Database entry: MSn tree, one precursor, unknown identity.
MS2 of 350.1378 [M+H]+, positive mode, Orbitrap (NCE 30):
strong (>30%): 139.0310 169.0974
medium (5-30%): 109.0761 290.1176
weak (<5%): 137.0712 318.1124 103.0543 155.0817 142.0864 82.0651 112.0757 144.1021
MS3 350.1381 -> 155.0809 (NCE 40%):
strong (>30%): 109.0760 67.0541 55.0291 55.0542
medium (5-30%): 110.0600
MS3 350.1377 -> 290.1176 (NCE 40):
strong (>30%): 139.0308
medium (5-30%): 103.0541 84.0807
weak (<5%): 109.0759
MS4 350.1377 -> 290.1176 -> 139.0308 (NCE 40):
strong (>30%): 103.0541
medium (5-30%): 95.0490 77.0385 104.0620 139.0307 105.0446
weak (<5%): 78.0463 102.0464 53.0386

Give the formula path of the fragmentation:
C16H21ClN5O2+ -(C2H4O2)-> C14H17ClN5+ -(C6H9N5)-> C8H8Cl+
1. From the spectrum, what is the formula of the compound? C16H20ClN5O2
2. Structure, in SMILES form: COC(=O)C1CCN(c2nnnn2CCc2ccc(Cl)cc2)CC1
